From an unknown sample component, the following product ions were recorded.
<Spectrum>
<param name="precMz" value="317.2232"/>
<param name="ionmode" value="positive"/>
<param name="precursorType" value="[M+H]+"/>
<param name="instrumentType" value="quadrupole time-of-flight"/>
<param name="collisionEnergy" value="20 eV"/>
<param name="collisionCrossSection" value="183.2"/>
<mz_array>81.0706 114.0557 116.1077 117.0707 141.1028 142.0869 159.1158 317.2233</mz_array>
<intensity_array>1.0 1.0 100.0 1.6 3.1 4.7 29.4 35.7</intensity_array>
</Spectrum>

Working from [M+H]+: M = 317.2232 - 1.0073 = 316.2159 Da.
Accurate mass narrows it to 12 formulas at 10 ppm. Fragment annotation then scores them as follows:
C16H29FN2O3 -0.9 ppm, 78%
C19H28N2O2 +2.7 ppm, 79%
C16H32N2O2S -8.0 ppm, 78%
C19H28N2O2 explains the most fragment signal, so it is taken as the formula (+2.7 ppm, 7 rings plus double bonds).
Assign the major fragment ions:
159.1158 C12H15+, loss of C7H14N2O2
142.0869 C7H12NO2+, loss of C12H17N
141.1028 C7H13N2O+, loss of C12H16O
116.1077 C6H14NO+, loss of C13H15NO
Fragment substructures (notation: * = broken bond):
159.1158 *C1CCC(C)(C)c2ccccc21
142.0869 *C(=O)N1CCCC1CCO
141.1028 *CCC1CCCN1C(=O)N*
116.1077 *N1CCCC1CCO
We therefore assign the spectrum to CC1(C)CCC(NC(=O)N2CCCC2CCO)c2ccccc21, a compound of formula C19H28N2O2.
